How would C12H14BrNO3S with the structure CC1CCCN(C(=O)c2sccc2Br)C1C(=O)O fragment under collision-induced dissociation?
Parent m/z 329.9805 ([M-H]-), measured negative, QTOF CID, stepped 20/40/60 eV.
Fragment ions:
+++ [>30%]	78.919 [Br-]
++ [5-30%]	160.907 [C4H2BrS-], 168.067 [C8H10NO3-], 329.980 [C12H13BrNO3S-]
